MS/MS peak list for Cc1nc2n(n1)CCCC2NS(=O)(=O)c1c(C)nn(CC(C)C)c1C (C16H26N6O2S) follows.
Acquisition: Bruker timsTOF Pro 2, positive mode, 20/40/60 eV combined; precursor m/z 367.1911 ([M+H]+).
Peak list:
- 68.0498 6
- 69.0451 2
- 95.0614 3
- 97.0767 2
- 136.0878 80
- 151.1236 6
- 153.1394 4
- 159.0231 20
- 215.0838 40
- 217.0831 3
- 367.1921 100
CCS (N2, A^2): 190.0
